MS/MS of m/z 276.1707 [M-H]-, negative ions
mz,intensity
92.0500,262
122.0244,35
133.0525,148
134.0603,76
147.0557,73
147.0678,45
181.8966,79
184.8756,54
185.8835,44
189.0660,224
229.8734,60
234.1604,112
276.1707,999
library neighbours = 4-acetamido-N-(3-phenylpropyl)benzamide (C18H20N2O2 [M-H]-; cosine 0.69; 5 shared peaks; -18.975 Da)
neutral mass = 277.1790
formula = C15H23N3O2
neutral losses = C2H2O (ketene) to 234.1604
class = Benzene and substituted derivatives / Benzoic acids and derivatives
groups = amide, tertiary amine, benzene ring
smiles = O=C(NCCN(CC)CC)c1ccc(NC(C)=O)cc1
name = N-Acetylprocainamide
instrument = Orbitrap ID-X
collision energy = NCE 20/45/60 merged
